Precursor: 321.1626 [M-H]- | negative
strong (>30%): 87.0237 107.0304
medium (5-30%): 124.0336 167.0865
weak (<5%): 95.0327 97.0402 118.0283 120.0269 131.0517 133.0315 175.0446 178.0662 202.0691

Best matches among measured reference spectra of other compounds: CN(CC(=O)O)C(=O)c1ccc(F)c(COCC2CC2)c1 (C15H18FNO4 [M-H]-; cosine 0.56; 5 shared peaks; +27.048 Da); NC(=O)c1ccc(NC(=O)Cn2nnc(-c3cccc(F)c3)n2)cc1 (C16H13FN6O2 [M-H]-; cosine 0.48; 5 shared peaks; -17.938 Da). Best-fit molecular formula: C17H23FN2O3. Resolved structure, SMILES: CC(C)OCc1cc(C(=O)NC2CCC(=O)NC2C)ccc1F. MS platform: Bruker timsTOF Pro 2. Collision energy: 60 eV. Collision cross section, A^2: 186.2.
